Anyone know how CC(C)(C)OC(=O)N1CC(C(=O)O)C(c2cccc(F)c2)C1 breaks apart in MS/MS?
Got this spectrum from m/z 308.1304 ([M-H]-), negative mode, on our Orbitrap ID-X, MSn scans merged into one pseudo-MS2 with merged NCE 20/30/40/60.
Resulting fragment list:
strong (>30%): 135.0610 208.0768
medium (5-30%): 41.9979 57.0339 115.0549 133.0454 164.0874 308.1288
